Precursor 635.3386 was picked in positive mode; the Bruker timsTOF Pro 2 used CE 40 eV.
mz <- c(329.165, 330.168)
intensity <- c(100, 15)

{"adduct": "[2M+Na]+", "formula": "C17H23FN2O2"}
